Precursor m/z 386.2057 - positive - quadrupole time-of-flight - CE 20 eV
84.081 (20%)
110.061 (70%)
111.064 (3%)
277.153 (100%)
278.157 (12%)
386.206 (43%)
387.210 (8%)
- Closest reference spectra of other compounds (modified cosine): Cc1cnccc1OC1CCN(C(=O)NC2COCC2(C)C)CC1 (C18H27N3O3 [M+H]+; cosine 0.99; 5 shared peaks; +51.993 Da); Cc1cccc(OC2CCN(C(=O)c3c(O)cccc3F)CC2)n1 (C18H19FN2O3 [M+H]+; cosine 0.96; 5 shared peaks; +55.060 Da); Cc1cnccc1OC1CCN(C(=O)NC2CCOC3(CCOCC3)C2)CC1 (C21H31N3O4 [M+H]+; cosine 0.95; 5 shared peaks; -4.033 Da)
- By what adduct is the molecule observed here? [M+H]+
- Formula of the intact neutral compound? C19H26F3N3O2
- Annotate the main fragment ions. 277.153 C13H20F3N2O+; 110.061 C6H8NO+; 84.081 C5H10N+
- Top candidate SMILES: C1CC(Oc2ccncc2C)CCN1C(=O)NC1CCCC(C(F)(F)F)C1
